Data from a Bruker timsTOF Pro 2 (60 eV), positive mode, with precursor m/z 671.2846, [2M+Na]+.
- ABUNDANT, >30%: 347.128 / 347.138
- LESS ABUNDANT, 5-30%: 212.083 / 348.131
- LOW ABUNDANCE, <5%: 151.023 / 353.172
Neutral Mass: 324.1474
Formula: C19H20N2O3
Precursor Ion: C38H40N4NaO6+
